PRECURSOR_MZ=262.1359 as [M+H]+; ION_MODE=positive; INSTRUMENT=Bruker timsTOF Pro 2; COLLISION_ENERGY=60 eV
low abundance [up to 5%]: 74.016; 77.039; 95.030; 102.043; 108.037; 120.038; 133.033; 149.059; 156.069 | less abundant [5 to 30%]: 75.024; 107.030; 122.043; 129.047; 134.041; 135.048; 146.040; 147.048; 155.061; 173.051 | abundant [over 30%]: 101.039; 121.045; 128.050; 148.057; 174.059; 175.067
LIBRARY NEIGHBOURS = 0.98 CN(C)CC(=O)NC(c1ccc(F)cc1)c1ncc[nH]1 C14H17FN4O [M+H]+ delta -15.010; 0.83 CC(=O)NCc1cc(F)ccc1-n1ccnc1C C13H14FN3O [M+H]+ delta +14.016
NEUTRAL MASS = 261.1277
CANDIDATE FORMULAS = C16H20ClN (+0.8 ppm), C14H16FN3O (+3.4 ppm), C14H19N3S (-5.2 ppm), C17H15N3 (+7.8 ppm), C11H20FN3OS (-9.5 ppm); 12 CHNOPSFCl formulas within 10 ppm
FORMULA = C14H16FN3O
PRECURSOR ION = C14H17FN3O+
FRAGMENTS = 175.067 C10H8FN2+; 174.059 C10H7FN2+; 173.051 C10H6FN2+; 148.057 C9H7FN+; 134.041 C8H5FN+
SMILES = CCCC(=O)NC(c1ccc(F)cc1)c1ncc[nH]1
